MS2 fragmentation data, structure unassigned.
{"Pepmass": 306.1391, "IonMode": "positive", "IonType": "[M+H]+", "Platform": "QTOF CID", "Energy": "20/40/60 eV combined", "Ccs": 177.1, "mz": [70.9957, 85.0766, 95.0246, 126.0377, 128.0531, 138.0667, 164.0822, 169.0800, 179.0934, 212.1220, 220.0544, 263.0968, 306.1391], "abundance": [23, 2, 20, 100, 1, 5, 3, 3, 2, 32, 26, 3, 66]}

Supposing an [M+H]+ ion, M works out to 306.1391 - 1.0073 = 305.1318 Da.
Only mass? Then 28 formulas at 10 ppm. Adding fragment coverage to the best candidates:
C11H20FN5O2S -1.1 ppm, 76%
C14H19N5OS +2.6 ppm, 90%
C12H24N3O2PS -2.8 ppm, 75%
C13H24ClN3OS -3.4 ppm, 74%
C11H23N5OS2 -8.5 ppm, 74%
With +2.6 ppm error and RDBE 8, C14H19N5OS fits the fragments better than the alternatives.
Explained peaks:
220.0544 C10H10N3OS+, loss of C4H10N2
212.1220 C10H18N3S+, loss of C4H2N2O
138.0667 C6H8N3O+, loss of C8H12N2S
126.0377 C6H8NS+, loss of C8H12N4O
95.0246 C4H3N2O+, loss of C10H17N3S
Q: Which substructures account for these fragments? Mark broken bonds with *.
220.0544 *Cc1nc(CN2CCN(C(*)=O)CC2)cs1
212.1220 *N1CCN(Cc2csc(CC)n2)CC1
126.0377 *Cc1csc(CC)n1
95.0246 *C(=O)c1cn[nH]c1
Record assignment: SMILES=CCc1nc(CN2CCN(C(=O)c3cn[nH]c3)CC2)cs1; formula=C14H19N5OS
